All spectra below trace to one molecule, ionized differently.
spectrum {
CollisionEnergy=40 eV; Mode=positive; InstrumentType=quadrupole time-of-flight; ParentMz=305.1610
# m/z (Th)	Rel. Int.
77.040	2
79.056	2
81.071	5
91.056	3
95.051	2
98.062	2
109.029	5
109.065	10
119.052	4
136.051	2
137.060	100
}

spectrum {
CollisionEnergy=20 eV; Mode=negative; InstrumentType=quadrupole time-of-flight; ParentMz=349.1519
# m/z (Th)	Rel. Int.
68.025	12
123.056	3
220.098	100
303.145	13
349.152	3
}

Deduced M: 304.1537 from 305.1610 as [M+H]+; 304.1537 from 349.1519 as [M+HCOO]-.
Elemental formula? C15H20N4O3. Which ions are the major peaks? from the [M+H]+ precursor, 137.060 C8H9O2+; 109.065 C7H9O+; 109.029 C6H5O2+; 81.071 C6H9+. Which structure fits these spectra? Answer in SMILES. CC(C)c1occc1C(=O)N1CCC(O)(Cn2ccnn2)C1. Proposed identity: 1-[2-(propan-2-yl)furan-3-carbonyl]-3-[(1H-1,2,3-triazol-1-yl)methyl]pyrrolidin-3-ol.
